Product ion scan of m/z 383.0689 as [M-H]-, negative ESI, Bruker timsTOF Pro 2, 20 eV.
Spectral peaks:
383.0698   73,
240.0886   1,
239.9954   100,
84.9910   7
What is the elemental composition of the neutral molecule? C17H15F3N2O3S
Deduced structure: c1cccc(S(=O)(=O)NCCc2c[nH]c3ccccc23)c1OC(F)(F)F
